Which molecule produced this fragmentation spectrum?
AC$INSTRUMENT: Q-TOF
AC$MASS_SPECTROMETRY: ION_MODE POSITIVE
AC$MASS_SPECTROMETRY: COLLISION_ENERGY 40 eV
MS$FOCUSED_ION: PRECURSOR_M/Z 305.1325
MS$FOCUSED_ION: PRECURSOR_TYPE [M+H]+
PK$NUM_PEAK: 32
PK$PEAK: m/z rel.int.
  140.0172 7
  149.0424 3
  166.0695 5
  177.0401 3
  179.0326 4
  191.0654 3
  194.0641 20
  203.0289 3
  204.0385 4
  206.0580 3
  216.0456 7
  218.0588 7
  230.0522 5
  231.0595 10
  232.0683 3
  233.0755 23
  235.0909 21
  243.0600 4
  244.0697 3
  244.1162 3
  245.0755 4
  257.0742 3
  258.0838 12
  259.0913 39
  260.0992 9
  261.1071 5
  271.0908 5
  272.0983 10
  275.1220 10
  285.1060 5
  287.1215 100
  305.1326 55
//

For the [M+H]+ case the neutral comes to 305.1325 - 1.0073 = 304.1252 Da.
Entry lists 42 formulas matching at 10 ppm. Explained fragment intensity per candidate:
C16H20N2O2S +2.2 ppm, 93%
C9H23ClFN4O2P +6.9 ppm, 91%
C9H17FN8OS +7.3 ppm, 92%
C7H19F2N6O3P +9.2 ppm, 92%
Most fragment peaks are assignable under C16H20N2O2S, so it is kept (+2.2 ppm, RDBE 8).
Which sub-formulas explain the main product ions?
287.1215 C16H19N2OS+, loss of water (H2O)
275.1220 C15H19N2OS+, loss of formaldehyde (CH2O)
272.0983 C15H16N2OS+, loss of CH5O
260.0992 C14H16N2OS+, loss of C2H5O
259.0913 C14H15N2OS+, loss of C2H6O
258.0838 C14H14N2OS+, loss of C2H7O
235.0909 C12H15N2OS+, loss of C4H6O
233.0755 C12H13N2OS+, loss of C4H8O
231.0595 C12H11N2OS+, loss of C4H10O
Fragment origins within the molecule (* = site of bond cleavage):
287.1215 *CCCCC(*)c1nc2sc3c(c2c(=O)[nH]1)CCCCC3
275.1220 *CCCC(*)c1nc2sc3c(c2c(=O)[nH]1)CCCCC3
272.0983 *CCCC(*)c1nc2sc3c(c2c(=O)[nH]1)CCCCC3
260.0992 *CCC(*)c1nc2sc3c(c2c(=O)[nH]1)CCCCC3
Assigned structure O=c1[nH]c(C2CCCCO2)nc2sc3c(c12)CCCCC3; molecular formula C16H20N2O2S.
